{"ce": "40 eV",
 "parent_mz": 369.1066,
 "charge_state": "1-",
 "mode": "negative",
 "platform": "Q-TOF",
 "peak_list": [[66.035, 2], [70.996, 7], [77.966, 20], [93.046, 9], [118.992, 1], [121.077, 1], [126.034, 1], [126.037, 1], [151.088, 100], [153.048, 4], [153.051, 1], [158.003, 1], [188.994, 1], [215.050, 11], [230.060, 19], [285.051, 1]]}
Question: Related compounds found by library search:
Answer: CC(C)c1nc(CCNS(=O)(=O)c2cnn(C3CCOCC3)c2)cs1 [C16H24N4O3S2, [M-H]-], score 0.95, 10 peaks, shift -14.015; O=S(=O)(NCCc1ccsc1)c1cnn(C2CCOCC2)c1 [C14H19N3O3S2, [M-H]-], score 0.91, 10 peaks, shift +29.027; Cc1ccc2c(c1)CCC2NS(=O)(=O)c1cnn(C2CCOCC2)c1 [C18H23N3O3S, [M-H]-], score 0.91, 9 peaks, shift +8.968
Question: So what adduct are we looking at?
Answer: [M-H]-
Question: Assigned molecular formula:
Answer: C15H22N4O3S2
Question: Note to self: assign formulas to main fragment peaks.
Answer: 230.060 C8H12N3O3S-, 215.050 C8H11N2O3S-, 151.088 C8H11N2O-, 93.046 C5H5N2-, 77.966 NO2S-
Question: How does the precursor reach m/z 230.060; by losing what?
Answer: C7H9NS
Question: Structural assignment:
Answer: C1COCCC1n1cc(S(=O)(=O)NCCc2csc(CC)n2)cn1
